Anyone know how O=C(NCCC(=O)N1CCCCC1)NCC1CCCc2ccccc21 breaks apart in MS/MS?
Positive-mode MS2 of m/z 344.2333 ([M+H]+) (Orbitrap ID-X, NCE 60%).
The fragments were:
strong (>30%): 86.0960 [C5H12N+] 140.1066 [C8H14NO+]
medium (5-30%): 69.0695 [C5H9+] 112.0753 [C6H10NO+] 117.0695 [C9H9+] 145.1007 [C11H13+] 183.1125 [C9H15N2O2+]
weak (<5%): 84.0804 [C5H10N+] 112.1117 [C7H14N+] 128.1066 [C7H14NO+] 157.1332 [C8H17N2O+]
